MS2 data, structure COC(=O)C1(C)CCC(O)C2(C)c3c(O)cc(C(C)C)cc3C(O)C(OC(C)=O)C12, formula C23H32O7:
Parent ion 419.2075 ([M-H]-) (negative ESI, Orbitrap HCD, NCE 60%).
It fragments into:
55.019 | 20
59.014 | 100
172.089 | 18
187.112 | 87
200.084 | 44
201.091 | 9
215.107 | 91
227.143 | 14
238.099 | 53
243.138 | 21
253.122 | 97
271.132 | 17
